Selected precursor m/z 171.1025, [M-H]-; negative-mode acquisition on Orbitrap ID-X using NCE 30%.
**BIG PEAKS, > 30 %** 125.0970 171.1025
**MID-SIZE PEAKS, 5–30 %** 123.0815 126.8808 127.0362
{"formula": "C9H16O3", "precursor_ion": "C9H15O3-", "fragments": "125.0970 C8H13O-, 123.0815 C8H11O-", "smiles": "CCC1CCC(O)(C(=O)O)CC1"}
